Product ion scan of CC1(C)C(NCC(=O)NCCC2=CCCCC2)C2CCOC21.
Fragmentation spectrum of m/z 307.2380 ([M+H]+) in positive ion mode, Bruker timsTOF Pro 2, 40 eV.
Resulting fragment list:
- Intense (>30%): 84.081 95.086 97.066 107.086 125.097 154.123
- Moderate (5-30%): 67.055 69.071 79.055 81.071 83.050 86.097 91.055 105.071 109.102 123.081
